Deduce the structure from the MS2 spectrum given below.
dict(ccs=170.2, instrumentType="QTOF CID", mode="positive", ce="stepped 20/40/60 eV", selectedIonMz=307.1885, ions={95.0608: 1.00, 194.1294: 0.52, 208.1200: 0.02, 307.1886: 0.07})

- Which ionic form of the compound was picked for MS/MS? [M+H]+
- what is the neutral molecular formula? C14H22N6O2
- Structure, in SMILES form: CCn1c(C2CC(OC)CN2Cc2ccnn2C)n[nH]c1=O
